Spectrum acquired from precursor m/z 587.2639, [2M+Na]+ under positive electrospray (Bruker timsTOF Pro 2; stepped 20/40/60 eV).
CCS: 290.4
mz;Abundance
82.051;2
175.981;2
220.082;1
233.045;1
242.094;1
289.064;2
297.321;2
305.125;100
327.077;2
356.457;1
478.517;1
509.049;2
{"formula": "C17H18N2O2", "fragments": "305.125 C17H18N2NaO2+", "groups": "amide; benzene ring; pyridine", "smiles": "c1cncc(OCC(=O)N2CCc3cc(C)c(C)cc32)c1"}
